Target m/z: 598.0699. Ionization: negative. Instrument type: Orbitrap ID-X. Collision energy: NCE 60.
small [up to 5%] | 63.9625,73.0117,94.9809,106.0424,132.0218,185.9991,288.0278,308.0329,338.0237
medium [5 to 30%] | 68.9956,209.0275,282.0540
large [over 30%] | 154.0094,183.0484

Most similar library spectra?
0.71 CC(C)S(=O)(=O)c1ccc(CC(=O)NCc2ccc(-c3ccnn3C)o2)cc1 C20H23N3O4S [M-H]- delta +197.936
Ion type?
[M+Cl]-
What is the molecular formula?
C25H20F7NO4S
Likely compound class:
Benzenoids > Benzene and substituted derivatives > Biphenyls and derivatives
SMILES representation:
CCS(=O)(=O)c1ccc(CC(=O)Nc2ccc(-c3ccc(C(O)(C(F)(F)F)C(F)(F)F)cc3F)cc2)cc1
